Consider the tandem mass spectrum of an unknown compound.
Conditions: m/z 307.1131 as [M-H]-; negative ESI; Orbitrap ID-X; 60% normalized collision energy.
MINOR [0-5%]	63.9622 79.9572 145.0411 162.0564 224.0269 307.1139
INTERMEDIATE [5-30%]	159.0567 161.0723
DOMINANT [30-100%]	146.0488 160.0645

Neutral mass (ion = [M-H]-): 307.1131 + 1.0073 = 308.1204 Da.
With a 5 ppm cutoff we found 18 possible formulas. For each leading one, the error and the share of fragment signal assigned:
C10H15F3N6O2 -1.6 ppm, 91%
C13H14F2N6O +2.1 ppm, 96%
C15H20N2O3S +3.0 ppm, 100%
Evidence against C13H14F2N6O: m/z 63.9622 is matched only by O2S- from C15H20N2O3S.
Scoring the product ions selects C15H20N2O3S (mass error +3.0 ppm, RDBE 7).
Proposed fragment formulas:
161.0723 C9H9N2O-, loss of C6H10O2S
160.0645 C9H8N2O-, loss of C6H11O2S
159.0567 C9H7N2O-, loss of C6H12O2S
146.0488 C8H6N2O-, loss of C7H13O2S
These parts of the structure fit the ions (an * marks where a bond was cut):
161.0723 *Nc1ccc2c(c1)CC(=O)N2C
160.0645 *Nc1ccc2c(c1)CC(=O)N2C
159.0567 *Nc1ccc2c(c1)CC(=O)N2C
146.0488 *Nc1ccc2c(c1)CC(=O)N2*
Answer: C15H20N2O3S, S(=O)(=O)(Nc1ccc2c(c1)CC(=O)N2C)C1CCCCC1
